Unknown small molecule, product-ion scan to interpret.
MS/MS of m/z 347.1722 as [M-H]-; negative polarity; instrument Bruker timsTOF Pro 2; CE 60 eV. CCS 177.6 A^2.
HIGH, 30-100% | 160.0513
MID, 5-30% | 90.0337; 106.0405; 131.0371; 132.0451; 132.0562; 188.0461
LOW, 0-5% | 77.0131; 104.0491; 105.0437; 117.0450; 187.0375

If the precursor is [M-H]-, then M = 347.1722 + 1.0073 = 348.1795 Da.
Elemental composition C17H24N4O4 (-0.8 ppm, RDBE 8), picked from 37 formulas within 10 ppm.
How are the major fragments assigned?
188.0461 C9H6N3O2-, loss of C8H17NO2
160.0513 C8H6N3O-, loss of C9H17NO3
132.0562 C7H6N3-, loss of C10H17NO4
132.0451 C8H6NO-, loss of C9H17N3O3
106.0405 C5H4N3-, loss of C12H19NO4
90.0337 C6H4N-, loss of C11H19N3O4
Each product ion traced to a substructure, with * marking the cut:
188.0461 *C(=O)Cc1c(C)[nH]c2ccnn2c1=O
160.0513 *Cc1c(C)[nH]c2ccnn2c1=O
Structure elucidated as COCC1CN(C(=O)Cc2c(C)[nH]c3ccnn3c2=O)CC(C)(C)O1; its formula is C17H24N4O4.
